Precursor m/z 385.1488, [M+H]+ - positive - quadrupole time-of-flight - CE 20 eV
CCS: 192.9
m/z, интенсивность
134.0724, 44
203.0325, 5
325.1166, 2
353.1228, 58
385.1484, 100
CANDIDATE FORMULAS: C17H19F3N4O3 (+1.6 ppm), C13H21N8O4P (-2.1 ppm), C22H25ClN2S (-3.1 ppm), C9H24ClF3N8OS (-5.0 ppm), C22H19F3N2O (-8.9 ppm); 118 CHNOPSFCl formulas within 10 ppm
FORMULA: C17H19F3N4O3
SMILES: COCc1nc2n(n1)CC(NC(=O)c1ccc(OC(F)(F)F)c(C)c1)CC2
